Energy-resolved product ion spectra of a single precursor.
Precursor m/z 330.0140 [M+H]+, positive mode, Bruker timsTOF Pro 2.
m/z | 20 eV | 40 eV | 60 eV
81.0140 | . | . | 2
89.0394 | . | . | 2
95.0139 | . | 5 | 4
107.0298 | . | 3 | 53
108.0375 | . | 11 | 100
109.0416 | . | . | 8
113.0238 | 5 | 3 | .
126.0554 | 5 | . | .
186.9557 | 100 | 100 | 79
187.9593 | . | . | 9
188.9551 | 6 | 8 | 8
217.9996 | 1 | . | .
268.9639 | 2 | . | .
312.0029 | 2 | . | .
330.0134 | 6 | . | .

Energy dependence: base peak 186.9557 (C7H5BrF+) at low CE -> 108.0375 (C7H5F+) at high CE.
Fragments	186.9557 C7H5BrF+; 108.0375 C7H5F+; 107.0298 C7H4F+
Formula	C13H13BrFNO3
Name	1-{[(5-bromo-2-fluorophenyl)methyl](methyl)carbamoyl}cyclopropane-1-carboxylic acid
Smiles	CN(Cc1cc(Br)ccc1F)C(=O)C1(C(=O)O)CC1
